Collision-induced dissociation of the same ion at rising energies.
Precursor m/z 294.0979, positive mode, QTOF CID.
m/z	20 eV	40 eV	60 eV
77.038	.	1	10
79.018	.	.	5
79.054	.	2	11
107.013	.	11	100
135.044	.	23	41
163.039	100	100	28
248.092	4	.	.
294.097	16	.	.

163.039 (C9H7O3+) is most intense at low collision energy but is overtaken by 107.013 (C6H3O2+) at high collision energy.
1. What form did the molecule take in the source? [M+H]+
2. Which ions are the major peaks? 163.039 C9H7O3+; 135.044 C8H7O2+; 107.013 C6H3O2+; 79.054 C6H7+
3. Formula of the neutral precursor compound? C14H15NO6
4. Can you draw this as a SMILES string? O=C(O)C1CN(C(=O)c2ccc3c(c2)OCCO3)CCO1
